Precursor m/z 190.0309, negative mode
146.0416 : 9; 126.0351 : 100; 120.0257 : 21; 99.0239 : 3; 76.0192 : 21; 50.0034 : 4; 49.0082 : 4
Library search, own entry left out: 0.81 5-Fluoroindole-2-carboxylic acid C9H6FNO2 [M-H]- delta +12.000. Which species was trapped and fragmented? [M-H]-. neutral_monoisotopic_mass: 191.0383. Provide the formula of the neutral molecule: C10H6FNO2. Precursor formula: C10H5FNO2-. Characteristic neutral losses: CO2 (carbon dioxide) to 146.0416. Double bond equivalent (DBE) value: 8. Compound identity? 6-fluoroisoquinoline-8-carboxylic acid. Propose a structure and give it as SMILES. O=C(O)c1cc(F)cc2ccncc12. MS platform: Orbitrap ID-X. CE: 60% (normalized).
